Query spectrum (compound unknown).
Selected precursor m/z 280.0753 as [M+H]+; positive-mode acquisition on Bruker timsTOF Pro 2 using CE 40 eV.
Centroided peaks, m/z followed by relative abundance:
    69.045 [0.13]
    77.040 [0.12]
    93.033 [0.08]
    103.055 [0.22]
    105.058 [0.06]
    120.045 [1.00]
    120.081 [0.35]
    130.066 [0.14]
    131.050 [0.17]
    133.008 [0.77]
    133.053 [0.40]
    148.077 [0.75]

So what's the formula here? C12H13N3O3S
Can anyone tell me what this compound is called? 2-methyl-4-(1H-pyrazole-4-sulfonyl)-3,4-dihydro-2H-1,4-benzoxazine
What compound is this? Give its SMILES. CC1CN(S(=O)(=O)c2cn[nH]c2)c2ccccc2O1
